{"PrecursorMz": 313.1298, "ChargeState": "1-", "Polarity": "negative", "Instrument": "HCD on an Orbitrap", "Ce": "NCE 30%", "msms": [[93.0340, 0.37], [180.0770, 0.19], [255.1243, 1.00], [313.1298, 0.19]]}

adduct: [M-H]-
formula: C16H18N4O3
fragments: 255.1243 C14H15N4O-, 93.0340 C6H5O-
name: N-[2-(MORPHOLIN-4-YL)PYRIMIDIN-5-YL]-2-PHENOXYACETAMIDE
smiles: O=C(COc1ccccc1)Nc1cnc(N2CCOCC2)nc1
